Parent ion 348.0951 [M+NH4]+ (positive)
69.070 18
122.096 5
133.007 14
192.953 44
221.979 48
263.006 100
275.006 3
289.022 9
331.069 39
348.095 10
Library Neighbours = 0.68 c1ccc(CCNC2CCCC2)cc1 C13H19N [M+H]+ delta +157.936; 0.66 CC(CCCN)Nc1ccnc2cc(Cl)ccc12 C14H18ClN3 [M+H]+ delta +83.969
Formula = C14H16ClFN2O2S
Fragments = 331.069 C14H17ClFN2O2S+; 263.006 C9H9ClFN2O2S+; 221.979 C7H6ClFNO2S+; 192.953 C6H3ClFO2S+; 69.070 C5H9+
Groups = nitrile; sulfonamide; benzene ring; aryl fluoride; aryl chloride
Smiles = CC(C1CC1)N(CCC#N)S(=O)(=O)c1ccc(F)cc1Cl
Instrument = Bruker timsTOF Pro 2
Collision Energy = 20 eV
Ccs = 172.8
